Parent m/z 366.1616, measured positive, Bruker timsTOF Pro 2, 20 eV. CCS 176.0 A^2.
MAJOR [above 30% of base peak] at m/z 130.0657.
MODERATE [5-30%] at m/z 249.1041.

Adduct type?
[M+H]+
Possible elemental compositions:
C21H20FN3O2 (+1.0 ppm), C24H19N3O (+4.1 ppm), C11H27ClF2N5O2P (-4.3 ppm); 72 CHNOPSFCl formulas within 10 ppm
MolecularFormula:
C21H20FN3O2
Label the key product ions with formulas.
249.1041 C13H14FN2O2+, 130.0657 C9H8N+
Degrees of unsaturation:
13
What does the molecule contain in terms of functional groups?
amide; lactam; benzene ring; indole; aryl fluoride
Putative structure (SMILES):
c1(F)ccc(N2CC(C(=O)N(C)Cc3cc4ccccc4[nH]3)CC2=O)cc1
